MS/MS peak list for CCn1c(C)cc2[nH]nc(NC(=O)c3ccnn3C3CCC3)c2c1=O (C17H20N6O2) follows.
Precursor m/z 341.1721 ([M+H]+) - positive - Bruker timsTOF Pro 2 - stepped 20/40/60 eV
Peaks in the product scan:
m/z	intensidad
95.0244	72
107.0606	5
121.0764	11
149.0712	100
165.0771	7
193.1086	18
205.1085	5
247.1555	22
287.1253	23
299.1259	4
323.1611	7
341.1722	67
CCS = 183.7
